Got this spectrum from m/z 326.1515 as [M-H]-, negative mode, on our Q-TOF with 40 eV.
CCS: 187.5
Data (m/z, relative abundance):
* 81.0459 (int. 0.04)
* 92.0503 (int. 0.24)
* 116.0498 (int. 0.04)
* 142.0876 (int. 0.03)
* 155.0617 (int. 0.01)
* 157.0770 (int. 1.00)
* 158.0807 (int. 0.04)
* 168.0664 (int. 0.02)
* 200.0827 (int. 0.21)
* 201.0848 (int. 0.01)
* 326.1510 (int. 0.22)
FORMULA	C18H21N3O3
SMILES	OC(=O)C1CCCCC1NC(=O)c1cnn(-c2ccccc2)c1C
NAME	rac-(1R,2S)-2-(5-methyl-1-phenyl-1H-pyrazole-4-amido)cyclohexane-1-carboxylic acid
